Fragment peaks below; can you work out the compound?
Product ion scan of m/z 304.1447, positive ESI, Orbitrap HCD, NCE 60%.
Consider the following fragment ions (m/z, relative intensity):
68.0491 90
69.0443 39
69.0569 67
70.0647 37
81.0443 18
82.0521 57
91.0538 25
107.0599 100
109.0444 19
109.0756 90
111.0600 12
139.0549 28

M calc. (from [M+H]+): 304.1447 - 1.0073 = 303.1374 Da
Mass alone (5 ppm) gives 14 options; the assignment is C16H18FN3O2, error -2.9 ppm, RDBE 9.
Candidate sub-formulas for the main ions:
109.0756 C6H9N2+, loss of C10H10FNO2
107.0599 C6H7N2+, loss of C10H12FNO2
82.0521 C4H6N2+, loss of C12H13FNO2
69.0569 C4H7N+, loss of C12H12FN2O2
68.0491 C4H6N+, loss of C12H13FN2O2
Fragments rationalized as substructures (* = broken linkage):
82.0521 *Cn1ccnc1
69.0569 *CC1CN(*)C1
68.0491 *CC1CN(*)C1
What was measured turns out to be c1ccc(OC(C)C(=O)N2CC(Cn3ccnc3)C2)c(F)c1, i.e. C16H18FN3O2.
